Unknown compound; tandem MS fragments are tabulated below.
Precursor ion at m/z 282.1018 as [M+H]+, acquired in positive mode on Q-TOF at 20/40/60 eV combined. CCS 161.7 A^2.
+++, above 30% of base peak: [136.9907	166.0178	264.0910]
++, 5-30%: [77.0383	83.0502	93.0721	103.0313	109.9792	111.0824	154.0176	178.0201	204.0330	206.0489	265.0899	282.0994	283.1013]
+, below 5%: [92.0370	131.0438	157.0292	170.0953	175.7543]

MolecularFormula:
C13H16ClN3O2
Structure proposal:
C(#N)c1cnc(N2CCC(C(CO)CO)C2)c(Cl)c1
